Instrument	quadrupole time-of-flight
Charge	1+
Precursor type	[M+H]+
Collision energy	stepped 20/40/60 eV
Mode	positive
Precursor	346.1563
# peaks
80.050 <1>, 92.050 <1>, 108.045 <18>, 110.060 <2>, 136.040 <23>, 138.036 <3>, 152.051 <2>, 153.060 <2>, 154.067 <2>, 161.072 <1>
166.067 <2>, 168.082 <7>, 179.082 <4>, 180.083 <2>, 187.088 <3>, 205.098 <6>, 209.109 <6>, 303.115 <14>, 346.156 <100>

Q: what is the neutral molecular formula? C18H20FN3O3
Structure, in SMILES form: COc1ccc(F)c(N2CCN(C(=O)c3cc(C)nc(O)c3)CC2)c1
